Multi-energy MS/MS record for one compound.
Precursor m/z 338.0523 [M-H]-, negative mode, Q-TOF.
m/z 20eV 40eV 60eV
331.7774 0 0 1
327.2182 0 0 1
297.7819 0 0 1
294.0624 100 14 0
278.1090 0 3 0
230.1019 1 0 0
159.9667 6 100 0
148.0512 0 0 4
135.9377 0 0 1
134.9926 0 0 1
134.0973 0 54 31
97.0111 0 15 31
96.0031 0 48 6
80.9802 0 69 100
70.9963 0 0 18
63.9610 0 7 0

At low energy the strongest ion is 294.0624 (C14H16NO2S2-), but at high energy 80.9802 (C4HS-) outgrows it.
{"formula": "C15H17NO4S2", "smiles": "Cc1cc(S(=O)(=O)N(C)c2cccc(C)c2C)sc1C(=O)O"}
